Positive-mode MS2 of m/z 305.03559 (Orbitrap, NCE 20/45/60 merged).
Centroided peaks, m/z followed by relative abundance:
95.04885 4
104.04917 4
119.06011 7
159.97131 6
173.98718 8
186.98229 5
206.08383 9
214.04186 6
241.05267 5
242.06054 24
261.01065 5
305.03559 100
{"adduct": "[M+H]+", "candidate_formulas": "C14H10Cl2N4 (+0.2 ppm), C8H7F2N6O3P (-0.7 ppm), C11H6FN6O2P (+3.0 ppm), C7H11F2N2O7P (+3.7 ppm), C12H9ClN6S (-4.9 ppm); 40 CHNOPSFCl formulas within 5 ppm", "formula": "C14H10Cl2N4", "rdbe": "11", "smiles": "Nc1c(-c2ccc(Cl)cc2Cl)nnn1-c1ccccc1"}
